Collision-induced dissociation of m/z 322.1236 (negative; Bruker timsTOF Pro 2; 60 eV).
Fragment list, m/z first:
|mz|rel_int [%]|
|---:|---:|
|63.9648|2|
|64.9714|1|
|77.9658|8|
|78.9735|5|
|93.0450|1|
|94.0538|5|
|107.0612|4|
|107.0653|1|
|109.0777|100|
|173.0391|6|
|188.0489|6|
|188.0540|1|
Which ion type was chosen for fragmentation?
[M-H]-
Suggest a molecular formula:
C15H21N3O3S
Which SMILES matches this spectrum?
Cc1nn(C)c(C)c1S(=O)(=O)NCC(O)Cc1ccccc1
